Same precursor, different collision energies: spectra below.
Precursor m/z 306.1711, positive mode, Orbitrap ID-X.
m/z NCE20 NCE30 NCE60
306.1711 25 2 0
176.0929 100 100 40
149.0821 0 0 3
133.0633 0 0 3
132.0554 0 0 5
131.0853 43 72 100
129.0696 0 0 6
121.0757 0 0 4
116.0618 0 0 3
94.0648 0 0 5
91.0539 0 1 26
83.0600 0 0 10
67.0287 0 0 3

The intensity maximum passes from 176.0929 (C8H10N5+) at low energy to 131.0853 (C10H11+) at high energy.
{"adduct": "[M+H]+", "fragments": "176.0929 C8H10N5+, 131.0853 C10H11+, 91.0539 C7H7+, 83.0600 C4H7N2+", "formula": "C18H19N5", "smiles": "c1ccc2c(c1)CCCC2Nc1cc(-n2cc(C)cn2)ncn1"}
